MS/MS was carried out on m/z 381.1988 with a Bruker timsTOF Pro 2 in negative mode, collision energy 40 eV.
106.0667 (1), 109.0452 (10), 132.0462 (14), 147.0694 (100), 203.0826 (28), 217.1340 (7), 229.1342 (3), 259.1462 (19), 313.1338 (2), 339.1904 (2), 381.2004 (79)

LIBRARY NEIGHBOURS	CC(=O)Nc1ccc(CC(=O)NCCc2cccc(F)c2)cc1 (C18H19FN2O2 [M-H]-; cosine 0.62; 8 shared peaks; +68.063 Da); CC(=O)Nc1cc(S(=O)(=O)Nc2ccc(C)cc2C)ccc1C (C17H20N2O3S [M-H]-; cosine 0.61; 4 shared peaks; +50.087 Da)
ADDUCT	[M-H]-
FORMULA	C23H27FN2O2
FRAGMENTS	259.1462 C15H19N2O2-; 203.0826 C11H11N2O2-; 147.0694 C9H9NO-
RDBE	11
SMILES	CC(=O)Nc1ccc(CC(=O)N(CCc2ccc(F)cc2)C2CCCC2)cc1
